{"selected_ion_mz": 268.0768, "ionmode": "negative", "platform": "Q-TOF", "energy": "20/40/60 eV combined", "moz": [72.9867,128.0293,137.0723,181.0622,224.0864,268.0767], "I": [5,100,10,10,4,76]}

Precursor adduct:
[M-H]-
Theoretical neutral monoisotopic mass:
269.0834
Provide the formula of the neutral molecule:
C11H15N3O3S
Can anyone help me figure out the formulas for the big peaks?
224.0864 C10H14N3OS-, 128.0293 C4H6N3S-
What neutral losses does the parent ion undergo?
CO2 (carbon dioxide) to 224.0864
What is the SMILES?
CCc1nnc(NC(=O)C2CCC(C(=O)O)C2)s1
